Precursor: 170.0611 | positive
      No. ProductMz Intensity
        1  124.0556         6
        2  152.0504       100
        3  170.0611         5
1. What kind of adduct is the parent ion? [M+H]+
2. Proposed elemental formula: C8H8FNO2
3. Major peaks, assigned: 152.0504 C8H7FNO+; 124.0556 C7H7FN+
4. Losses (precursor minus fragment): H2O (water) to 152.0504; CH2O2 (formic acid (or H2O + CO)) to 124.0556
5. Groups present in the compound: carboxylic acid, aniline nitrogen, benzene ring, aryl fluoride
6. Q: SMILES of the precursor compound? CNc1ccc(F)cc1C(=O)O
7. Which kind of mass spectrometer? Orbitrap ID-X
8. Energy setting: NCE 20
